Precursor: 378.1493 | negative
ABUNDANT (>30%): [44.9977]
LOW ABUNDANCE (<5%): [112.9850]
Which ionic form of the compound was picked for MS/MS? [M+HCOO]-
What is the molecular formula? C17H23N3O2S
Any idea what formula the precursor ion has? C18H24N3O4S-
Rings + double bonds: 8
Groups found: amide; urea; thioether; benzene ring; piperidine
Top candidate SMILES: NC(=O)NCC1CCCN(C(=O)C2CCSc3ccccc32)C1
Instrument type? Orbitrap ID-X
Energy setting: NCE 20
